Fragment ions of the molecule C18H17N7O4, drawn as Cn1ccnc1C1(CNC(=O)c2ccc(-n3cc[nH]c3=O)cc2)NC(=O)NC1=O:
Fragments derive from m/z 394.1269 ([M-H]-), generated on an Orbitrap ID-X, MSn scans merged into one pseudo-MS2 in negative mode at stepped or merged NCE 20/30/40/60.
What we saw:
41.998:100[CNO-] 65.014:2[C3HN2-] 81.046:12[C4H5N2-] 92.025:23 108.057:6[C5H6N3-] 120.044:6[C5H4N4-] 164.034:10[C6H4N4O2-] 179.057:96[C7H7N4O2-] 214.062:2[C11H8N3O2-]
